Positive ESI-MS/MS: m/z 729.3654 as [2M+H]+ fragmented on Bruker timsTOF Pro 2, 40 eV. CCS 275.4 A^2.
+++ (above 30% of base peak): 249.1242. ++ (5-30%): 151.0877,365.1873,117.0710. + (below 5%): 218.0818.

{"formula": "C22H24N2O3", "fragments": "365.1873 C22H25N2O3+; 249.1242 C13H17N2O3+; 218.0818 C12H12NO3+; 151.0877 C8H11N2O+; 117.0710 C9H9+", "groups": "amide; benzene ring", "smiles": "CN(C(=O)c1cccc(NC(=O)C2CCCO2)c1)C1CCc2ccccc21"}
